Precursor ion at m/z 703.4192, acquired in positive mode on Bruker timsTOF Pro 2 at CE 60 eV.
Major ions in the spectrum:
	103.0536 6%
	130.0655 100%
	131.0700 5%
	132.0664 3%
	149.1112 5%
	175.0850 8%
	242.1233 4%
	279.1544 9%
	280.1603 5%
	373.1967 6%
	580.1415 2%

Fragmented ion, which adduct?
[2M+H]+
Monoisotopic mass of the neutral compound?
351.2059
Molecular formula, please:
C20H25N5O
Key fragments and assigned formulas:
175.0850 C10H11N2O+, 130.0655 C9H8N+
Elucidated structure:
Cc1nn(C)c(C)c1C1C(NCc2cccc3[nH]ccc23)CC(=O)N1C
